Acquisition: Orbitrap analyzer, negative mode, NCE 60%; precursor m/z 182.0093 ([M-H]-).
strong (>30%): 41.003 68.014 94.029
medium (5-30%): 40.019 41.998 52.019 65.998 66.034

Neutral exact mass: 183.0168. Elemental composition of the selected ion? C7H4NO5-. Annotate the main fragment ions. 94.029 C5H4NO-; 66.034 C4H4N-. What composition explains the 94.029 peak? C5H4NO-. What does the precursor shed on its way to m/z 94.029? C2O4. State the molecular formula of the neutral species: C7H5NO5. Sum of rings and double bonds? 6. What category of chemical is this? Pyridinecarboxylic acids and derivatives. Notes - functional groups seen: carboxylic acid; pyridine. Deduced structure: O=C(O)c1cc(=O)cc(C(=O)O)[nH]1. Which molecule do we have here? Chelidamic acid.
